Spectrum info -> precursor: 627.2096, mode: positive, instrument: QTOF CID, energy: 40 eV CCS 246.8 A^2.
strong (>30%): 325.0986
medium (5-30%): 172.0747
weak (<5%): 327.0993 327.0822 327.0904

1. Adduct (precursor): [2M+Na]+
2. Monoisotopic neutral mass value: 302.1089
3. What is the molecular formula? C16H18N2O2S
